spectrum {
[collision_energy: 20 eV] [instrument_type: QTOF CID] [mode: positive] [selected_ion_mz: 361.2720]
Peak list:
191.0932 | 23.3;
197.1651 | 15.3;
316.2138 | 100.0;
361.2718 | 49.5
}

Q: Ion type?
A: [M+H]+
Q: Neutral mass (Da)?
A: 360.2638
Q: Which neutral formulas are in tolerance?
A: C16H33FN6O2 (-0.5 ppm), C18H37ClN4O (-2.4 ppm), C19H32N6O (+2.7 ppm), C21H38F2S (-4.2 ppm), C18H36N2O5 (+6.4 ppm); 14 CHNOPSFCl formulas within 10 ppm
Q: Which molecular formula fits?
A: C19H32N6O
Q: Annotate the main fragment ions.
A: 316.2138 C17H26N5O+; 197.1651 C11H21N2O+; 191.0932 C9H11N4O+
Q: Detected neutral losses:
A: C2H7N (dimethylamine or ethylamine) to 316.2138
Q: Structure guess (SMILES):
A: CC1=C(C(=O)NCC2(N(C)C)CCCCCC2)C(C)n2ncnc2N1C
